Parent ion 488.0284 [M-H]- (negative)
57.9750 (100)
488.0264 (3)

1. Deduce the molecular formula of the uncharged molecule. C21H20BrN3O4S
2. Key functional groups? amide; ketone; methoxy; benzene ring; aryl bromide
3. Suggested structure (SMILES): COc1cc(C2NC(=S)NC(c3ccccc3)=C2C(C)=O)cc(Br)c1OCC(N)=O
4. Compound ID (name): 2-[4-(5-acetyl-6-phenyl-2-thioxo-1,2,3,4-tetrahydro-4-pyrimidinyl)-2-bromo-6-methoxyphenoxy]acetamide
5. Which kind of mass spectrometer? Orbitrap ID-X
6. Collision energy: NCE 15
